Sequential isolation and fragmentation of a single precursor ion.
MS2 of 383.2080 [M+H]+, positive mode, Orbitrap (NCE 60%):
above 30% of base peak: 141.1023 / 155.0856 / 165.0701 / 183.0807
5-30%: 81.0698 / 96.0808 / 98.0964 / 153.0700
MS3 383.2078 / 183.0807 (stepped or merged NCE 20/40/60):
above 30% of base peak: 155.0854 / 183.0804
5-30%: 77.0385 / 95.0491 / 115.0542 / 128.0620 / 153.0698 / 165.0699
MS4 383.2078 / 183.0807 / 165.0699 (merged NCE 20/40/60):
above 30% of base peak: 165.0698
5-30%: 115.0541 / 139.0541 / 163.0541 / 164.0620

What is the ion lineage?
C21H27N4O3+, minus C8H16N4O2 gives C13H11O+, minus H2O gives C13H9+
Proposed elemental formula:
C21H26N4O3
Compound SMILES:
NC(=O)NCC1CCCN(C(=O)NCc2ccccc2Oc2ccccc2)C1
Name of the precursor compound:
3-[(carbamoylamino)methyl]-N-[(2-phenoxyphenyl)methyl]piperidine-1-carboxamide
